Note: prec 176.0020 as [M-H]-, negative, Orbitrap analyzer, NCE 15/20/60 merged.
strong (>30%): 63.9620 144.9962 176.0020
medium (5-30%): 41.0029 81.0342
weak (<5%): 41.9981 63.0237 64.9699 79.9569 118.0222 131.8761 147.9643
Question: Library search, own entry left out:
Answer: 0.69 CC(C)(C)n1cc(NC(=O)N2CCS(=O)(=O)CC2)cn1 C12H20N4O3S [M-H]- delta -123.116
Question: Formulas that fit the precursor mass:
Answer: C8H4ClN3 (-0.6 ppm), C5H7NO4S (-1.7 ppm)
Question: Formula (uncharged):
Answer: C5H7NO4S
Question: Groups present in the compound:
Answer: sulfonamide, furan
Question: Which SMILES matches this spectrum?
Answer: Cc1ccc(S(=O)(=O)NO)o1
Question: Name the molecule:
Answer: Cimlanod
